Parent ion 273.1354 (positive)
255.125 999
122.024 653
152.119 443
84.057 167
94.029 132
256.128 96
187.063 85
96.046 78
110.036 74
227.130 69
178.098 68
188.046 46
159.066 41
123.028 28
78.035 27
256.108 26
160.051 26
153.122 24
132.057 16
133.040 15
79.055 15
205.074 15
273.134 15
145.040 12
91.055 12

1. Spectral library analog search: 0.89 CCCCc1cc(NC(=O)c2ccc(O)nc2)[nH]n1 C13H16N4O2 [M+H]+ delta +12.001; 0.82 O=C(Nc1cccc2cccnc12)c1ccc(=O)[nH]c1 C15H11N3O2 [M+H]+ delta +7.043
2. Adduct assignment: [M+H]+
3. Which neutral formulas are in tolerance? C14H16N4O2 (+2.9 ppm), C9H22FN2O4P (-7.3 ppm), C11H22F2O3S (+8.6 ppm); 19 CHNOPSFCl formulas within 10 ppm
4. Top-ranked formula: C14H16N4O2
5. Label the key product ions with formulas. 255.125 C14H15N4O+; 187.063 C9H7N4O+; 152.119 C8H14N3+; 122.024 C6H4NO2+; 110.036 C4H4N3O+; 96.046 C5H6NO+; 94.029 C5H4NO+; 84.057 C3H6N3+
6. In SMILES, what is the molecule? C1CCCC1c1cc(NC(=O)c2ccc(O)nc2)n[nH]1
7. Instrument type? Bruker timsTOF Pro 2
8. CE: 40 eV
9. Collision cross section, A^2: 169.6
